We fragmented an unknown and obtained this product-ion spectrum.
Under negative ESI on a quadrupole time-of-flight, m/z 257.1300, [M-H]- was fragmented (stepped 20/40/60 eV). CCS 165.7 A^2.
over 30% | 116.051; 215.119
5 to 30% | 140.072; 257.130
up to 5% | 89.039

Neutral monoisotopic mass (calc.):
258.1368
Assign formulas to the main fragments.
215.119 C13H15N2O-; 140.072 C7H10NO2-; 116.051 C8H6N-
Ion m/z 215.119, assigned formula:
C13H15N2O-
Formula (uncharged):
C15H18N2O2
In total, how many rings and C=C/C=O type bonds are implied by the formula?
8
Putative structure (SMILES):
C#Cc1cccc(NC(=O)C(NC(C)=O)C(C)C)c1
